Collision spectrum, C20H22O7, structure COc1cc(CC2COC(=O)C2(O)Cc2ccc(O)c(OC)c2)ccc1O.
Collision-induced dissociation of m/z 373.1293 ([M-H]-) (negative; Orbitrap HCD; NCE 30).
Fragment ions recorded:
Ion m/z	rel_int
99.008	68
109.029	28
122.037	12
123.044	27
136.052	10
137.060	7
149.060	9
179.070	100
221.045	12
223.060	17
235.060	11
237.076	11
327.123	18
355.117	7
358.105	7
373.128	41
